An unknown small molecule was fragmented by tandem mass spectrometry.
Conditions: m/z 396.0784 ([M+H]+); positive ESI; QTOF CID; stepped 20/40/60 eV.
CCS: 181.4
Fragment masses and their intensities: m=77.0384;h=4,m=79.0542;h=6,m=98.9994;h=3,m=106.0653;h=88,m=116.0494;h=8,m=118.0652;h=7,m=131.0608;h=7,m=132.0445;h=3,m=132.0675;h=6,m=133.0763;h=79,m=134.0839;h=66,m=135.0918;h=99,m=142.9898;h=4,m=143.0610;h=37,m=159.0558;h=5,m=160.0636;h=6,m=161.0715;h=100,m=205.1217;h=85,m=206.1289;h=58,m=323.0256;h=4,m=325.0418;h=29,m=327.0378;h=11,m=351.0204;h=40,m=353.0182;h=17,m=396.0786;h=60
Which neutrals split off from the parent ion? C2H7N (dimethylamine or ethylamine) to 351.0204. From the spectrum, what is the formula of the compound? C17H18ClN3O4S. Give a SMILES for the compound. CCNC(=O)N1CCc2ccc(NS(=O)(=O)c3cccc(Cl)c3O)cc21.
